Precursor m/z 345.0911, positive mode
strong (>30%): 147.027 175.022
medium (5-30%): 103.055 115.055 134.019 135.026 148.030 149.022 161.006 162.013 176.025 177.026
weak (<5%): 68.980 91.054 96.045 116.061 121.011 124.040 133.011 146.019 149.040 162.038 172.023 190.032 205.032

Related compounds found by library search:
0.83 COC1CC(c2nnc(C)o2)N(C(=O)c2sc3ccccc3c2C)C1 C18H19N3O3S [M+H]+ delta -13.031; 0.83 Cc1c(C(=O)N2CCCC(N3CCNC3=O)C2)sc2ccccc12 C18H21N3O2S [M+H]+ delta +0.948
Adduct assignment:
[M+H]+
Provide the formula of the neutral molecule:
C17H16N2O4S
The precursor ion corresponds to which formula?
C17H17N2O4S+
Annotate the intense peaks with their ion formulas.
205.032 C11H9O2S+; 190.032 C10H8NOS+; 177.026 C9H7NOS+; 175.022 C10H7OS+; 162.013 C9H6OS+; 161.006 C9H5OS+; 147.027 C9H7S+; 134.019 C8H6S+
Elucidated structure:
COC(=O)c1sc2ccccc2c1CNC(=O)Cc1cc(C)on1
Instrument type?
Bruker timsTOF Pro 2
CE:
60 eV
Collision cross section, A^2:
176.6
